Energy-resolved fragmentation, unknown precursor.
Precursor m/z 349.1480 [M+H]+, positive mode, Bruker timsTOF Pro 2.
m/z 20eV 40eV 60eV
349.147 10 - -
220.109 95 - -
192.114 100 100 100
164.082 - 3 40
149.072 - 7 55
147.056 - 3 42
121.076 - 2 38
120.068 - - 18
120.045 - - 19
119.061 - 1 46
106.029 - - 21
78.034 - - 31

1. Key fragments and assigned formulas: 220.109 C11H14N3O2+, 164.082 C8H10N3O+, 147.056 C8H7N2O+, 121.076 C7H9N2+, 119.061 C7H7N2+, 106.029 C6H4NO+, 78.034 C5H4N+
2. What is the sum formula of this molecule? C17H18F2N4O2
3. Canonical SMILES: C(=O)(NCC)c1ccc(N(C)CC(=O)Nc2cc(F)cc(F)c2)nc1
4. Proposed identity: 6-({[(3,5-difluorophenyl)carbamoyl]methyl}(methyl)amino)-N-ethylpyridine-3-carboxamide
